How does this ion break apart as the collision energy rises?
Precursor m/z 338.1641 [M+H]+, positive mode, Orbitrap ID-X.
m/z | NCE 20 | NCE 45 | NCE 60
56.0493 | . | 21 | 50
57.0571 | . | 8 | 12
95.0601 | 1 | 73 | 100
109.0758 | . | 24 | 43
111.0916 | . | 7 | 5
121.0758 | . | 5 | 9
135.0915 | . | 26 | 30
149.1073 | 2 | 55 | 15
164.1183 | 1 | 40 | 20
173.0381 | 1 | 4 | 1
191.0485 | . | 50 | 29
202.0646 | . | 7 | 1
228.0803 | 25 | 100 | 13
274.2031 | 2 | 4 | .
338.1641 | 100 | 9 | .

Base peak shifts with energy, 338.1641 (C15H24N5O2S+) first, then 95.0601 (C5H7N2+) at the top of the ramp.
FRAGMENTS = 228.0803 C9H14N3O2S+, 164.1183 C9H14N3+, 149.1073 C9H13N2+, 135.0915 C8H11N2+, 109.0758 C6H9N2+, 95.0601 C5H7N2+, 57.0571 C3H7N+, 56.0493 C3H6N+
FORMULA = C15H23N5O2S
SMILES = CCn1cc(S(=O)(=O)N2CCCC(c3ccn(C)n3)C2)nc1C
